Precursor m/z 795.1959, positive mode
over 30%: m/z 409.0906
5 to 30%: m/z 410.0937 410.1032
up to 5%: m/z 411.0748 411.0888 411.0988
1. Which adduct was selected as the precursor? [2M+Na]+
2. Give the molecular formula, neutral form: C16H17F3N4O2S
3. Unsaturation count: 9
4. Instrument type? Bruker timsTOF Pro 2
5. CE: 20 eV
6. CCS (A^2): 249.7
